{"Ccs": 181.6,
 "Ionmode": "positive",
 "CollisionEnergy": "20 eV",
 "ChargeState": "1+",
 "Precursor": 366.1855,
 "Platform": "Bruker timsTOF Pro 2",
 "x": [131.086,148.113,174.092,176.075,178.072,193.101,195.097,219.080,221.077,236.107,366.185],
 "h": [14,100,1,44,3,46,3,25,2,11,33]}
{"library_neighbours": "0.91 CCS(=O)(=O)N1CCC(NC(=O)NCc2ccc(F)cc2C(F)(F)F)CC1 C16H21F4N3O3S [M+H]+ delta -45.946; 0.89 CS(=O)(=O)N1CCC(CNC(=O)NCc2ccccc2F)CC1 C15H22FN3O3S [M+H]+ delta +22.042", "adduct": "[M+H]+", "candidate_formulas": "C26H23NO (+0.7 ppm), C18H27N3O3S (+2.5 ppm), C10H23F4N7O3 (-4.5 ppm), C11H21F6N7 (+5.4 ppm), C14H29ClN5O2P (+9.5 ppm); 51 CHNOPSFCl formulas within 10 ppm", "formula": "C18H27N3O3S", "fragments": "176.075 C7H14NO2S+, 148.113 C10H14N+, 131.086 C10H11+", "smiles": "CS(=O)(=O)N1CCC(CNC(=O)NCC2(c3ccccc3)CC2)CC1"}
